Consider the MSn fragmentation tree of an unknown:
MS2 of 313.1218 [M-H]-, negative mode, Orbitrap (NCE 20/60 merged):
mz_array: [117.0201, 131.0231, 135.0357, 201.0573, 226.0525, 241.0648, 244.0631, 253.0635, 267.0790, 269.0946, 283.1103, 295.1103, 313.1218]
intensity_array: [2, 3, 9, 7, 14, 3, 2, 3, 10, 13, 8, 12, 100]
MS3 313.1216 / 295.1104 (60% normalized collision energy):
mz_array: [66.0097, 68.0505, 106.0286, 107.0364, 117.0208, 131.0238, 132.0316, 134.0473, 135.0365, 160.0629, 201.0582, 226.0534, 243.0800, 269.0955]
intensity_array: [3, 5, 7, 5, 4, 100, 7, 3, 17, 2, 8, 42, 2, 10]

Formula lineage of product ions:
C15H14FN6O-, minus H2O gives C15H12FN6-
{"formula": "C15H15FN6O", "smiles": "Fc1ccc(Nc2nc(N3CCOCC3)c3[nH]cnc3n2)cc1"}
